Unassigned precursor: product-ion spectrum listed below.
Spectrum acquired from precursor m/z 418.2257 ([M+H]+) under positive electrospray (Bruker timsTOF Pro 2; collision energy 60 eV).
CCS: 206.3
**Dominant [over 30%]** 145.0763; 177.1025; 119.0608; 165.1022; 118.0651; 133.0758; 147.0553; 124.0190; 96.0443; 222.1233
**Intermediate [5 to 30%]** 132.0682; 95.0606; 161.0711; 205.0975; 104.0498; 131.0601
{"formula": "C21H28FN5O3", "smiles": "COCCn1cc(C2C(CNC(=O)c3ccncc3F)CC(=O)N2C(C)(C)C)cn1"}
